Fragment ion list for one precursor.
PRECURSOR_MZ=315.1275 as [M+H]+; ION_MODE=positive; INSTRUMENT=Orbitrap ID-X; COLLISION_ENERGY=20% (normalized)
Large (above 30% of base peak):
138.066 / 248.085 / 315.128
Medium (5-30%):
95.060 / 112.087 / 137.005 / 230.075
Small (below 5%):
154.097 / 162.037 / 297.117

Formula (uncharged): C16H18N4OS. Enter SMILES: c1(C(CC(=O)NCCc2cnc[nH]2)n2cccc2)ccsc1.
